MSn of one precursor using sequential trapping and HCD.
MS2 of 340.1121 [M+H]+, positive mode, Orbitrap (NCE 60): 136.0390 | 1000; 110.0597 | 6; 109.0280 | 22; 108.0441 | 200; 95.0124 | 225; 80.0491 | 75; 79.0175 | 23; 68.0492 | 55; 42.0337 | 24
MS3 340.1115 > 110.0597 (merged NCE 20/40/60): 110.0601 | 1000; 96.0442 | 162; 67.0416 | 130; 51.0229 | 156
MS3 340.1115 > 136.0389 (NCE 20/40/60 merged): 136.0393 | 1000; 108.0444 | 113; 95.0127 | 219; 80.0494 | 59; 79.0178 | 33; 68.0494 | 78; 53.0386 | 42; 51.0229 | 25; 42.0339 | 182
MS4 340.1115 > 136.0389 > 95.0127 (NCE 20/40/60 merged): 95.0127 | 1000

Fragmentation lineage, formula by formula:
C18H18N3O2S+ -(C12H10N2OS)-> C6H8NO+
C18H18N3O2S+ -(C11H12N2S)-> C7H6NO2+ -(C2H3N)-> C5H3O2+
{"formula": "C18H17N3O2S", "smiles": "Cc1ccc(-c2nc(NC(=O)c3ccc(=O)n(C)c3)sc2C)cc1"}
